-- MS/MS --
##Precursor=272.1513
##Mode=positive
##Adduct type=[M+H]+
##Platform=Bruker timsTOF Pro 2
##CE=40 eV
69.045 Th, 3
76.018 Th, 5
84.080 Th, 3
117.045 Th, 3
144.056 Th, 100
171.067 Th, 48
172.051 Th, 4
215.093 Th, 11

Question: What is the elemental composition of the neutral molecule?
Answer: C14H17N5O
Question: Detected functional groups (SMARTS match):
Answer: amide, secondary amine, pyridine, piperazine, pyrazole
Question: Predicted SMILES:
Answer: CC1CN(C(=O)c2cc(-n3cccn3)ccn2)CCN1
